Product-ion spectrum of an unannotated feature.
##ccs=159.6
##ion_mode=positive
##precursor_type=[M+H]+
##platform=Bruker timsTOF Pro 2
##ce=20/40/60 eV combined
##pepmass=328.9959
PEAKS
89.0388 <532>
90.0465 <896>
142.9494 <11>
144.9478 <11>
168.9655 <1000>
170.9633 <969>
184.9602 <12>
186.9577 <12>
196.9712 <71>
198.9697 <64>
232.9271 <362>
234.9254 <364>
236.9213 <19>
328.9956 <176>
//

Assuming [M+H]+, subtracting the adduct gives 328.9959 - 1.0073 = 327.9886 Da for the neutral.
Allowing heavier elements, C12H13BrN2O2S fits at +1.6 ppm (RDBE 7).
The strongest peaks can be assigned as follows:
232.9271 C7H6BrO2S+, loss of C5H8N2
168.9655 C7H6Br+, loss of C5H8N2O2S
90.0465 C7H6+, loss of C5H8BrN2O2S
89.0388 C7H5+, loss of C5H9BrN2O2S
Structural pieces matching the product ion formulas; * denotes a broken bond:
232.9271 *S(=O)(=O)c1ccc(Br)cc1C
168.9655 *c1ccc(Br)cc1C
90.0465 *c1ccc(*)c(C)c1
89.0388 *c1ccc(*)c(C)c1
Note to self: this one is Cc1cc(C)n(S(=O)(=O)c2ccc(Br)cc2C)n1, C12H13BrN2O2S.
